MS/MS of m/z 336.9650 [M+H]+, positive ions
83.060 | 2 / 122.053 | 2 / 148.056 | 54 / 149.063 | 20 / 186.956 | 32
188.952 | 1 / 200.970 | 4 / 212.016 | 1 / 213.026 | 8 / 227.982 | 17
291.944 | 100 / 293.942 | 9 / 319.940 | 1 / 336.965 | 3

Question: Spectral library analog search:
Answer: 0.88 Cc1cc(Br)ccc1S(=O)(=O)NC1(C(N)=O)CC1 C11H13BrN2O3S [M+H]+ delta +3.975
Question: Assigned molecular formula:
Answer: C10H10BrFN2O3S
Question: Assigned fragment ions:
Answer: 291.944 C9H8BrFNO2S+; 213.026 C9H8FNO2S+
Question: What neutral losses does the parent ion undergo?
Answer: CH3NO (formamide (or NH3 + CO)) to 291.944
Question: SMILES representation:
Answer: NC(=O)C1(NS(=O)(=O)c2cc(F)ccc2Br)CC1
Question: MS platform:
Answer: Bruker timsTOF Pro 2
Question: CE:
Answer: 20 eV
Question: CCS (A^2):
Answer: 159.1
